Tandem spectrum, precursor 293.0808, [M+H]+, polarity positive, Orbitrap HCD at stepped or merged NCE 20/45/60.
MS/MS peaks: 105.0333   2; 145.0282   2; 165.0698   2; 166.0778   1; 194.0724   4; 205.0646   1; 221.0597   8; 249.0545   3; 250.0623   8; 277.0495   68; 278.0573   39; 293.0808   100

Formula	C18H12O4
Name	Karanjin
Smiles	COc1c(-c2ccccc2)oc2c(ccc3occc32)c1=O
